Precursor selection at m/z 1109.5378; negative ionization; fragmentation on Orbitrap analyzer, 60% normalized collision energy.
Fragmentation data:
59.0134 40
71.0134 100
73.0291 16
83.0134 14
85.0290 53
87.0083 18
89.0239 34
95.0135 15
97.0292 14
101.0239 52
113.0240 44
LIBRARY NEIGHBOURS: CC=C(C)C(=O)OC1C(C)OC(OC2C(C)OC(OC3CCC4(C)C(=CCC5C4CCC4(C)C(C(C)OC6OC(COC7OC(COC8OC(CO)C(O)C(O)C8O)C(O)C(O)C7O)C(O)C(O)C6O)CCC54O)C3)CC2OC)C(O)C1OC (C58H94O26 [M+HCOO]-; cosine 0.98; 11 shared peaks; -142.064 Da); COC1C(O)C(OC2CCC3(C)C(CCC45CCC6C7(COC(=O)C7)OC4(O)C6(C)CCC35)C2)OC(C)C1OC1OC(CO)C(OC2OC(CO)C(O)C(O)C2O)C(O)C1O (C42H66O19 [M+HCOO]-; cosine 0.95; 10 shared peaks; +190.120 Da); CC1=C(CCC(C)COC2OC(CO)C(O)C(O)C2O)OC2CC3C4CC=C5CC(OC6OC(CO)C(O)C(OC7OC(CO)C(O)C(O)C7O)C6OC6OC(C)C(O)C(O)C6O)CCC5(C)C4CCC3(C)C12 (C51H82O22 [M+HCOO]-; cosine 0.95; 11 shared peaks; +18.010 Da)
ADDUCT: [M+HCOO]-
FORMULA: C51H84O23
FRAGMENTS: 113.0240 C5H5O3-; 101.0239 C4H5O3-; 85.0290 C4H5O2-; 71.0134 C3H3O2-; 59.0134 C2H3O2-
CLASS: Steroidal glycosides
GROUPS: alcohol, glycoside, steroid-type tetracycle
SMILES: CC(CCC1(O)OC2CC3C4CC=C5CC(OC6OC(CO)C(OC7OC(CO)C(O)C(O)C7O)C(O)C6OC6OC(C)C(O)C(O)C6O)CCC5(C)C4CCC3(C)C2C1C)COC1OC(CO)C(O)C(O)C1O
NAME: Protodeltonin
